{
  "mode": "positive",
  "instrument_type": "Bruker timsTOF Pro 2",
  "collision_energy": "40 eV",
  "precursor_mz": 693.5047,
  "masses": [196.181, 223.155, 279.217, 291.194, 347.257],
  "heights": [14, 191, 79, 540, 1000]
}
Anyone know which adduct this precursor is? [2M+H]+. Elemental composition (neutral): C18H30N6O. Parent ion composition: C36H61N12O2+. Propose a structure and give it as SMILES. CC(C)(C)c1cc(NC(=O)NCCCn2ccnc2)n(C(C)(C)C)n1. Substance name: 3-(1,3-di-tert-butyl-1H-pyrazol-5-yl)-1-[3-(1H-imidazol-1-yl)propyl]urea.
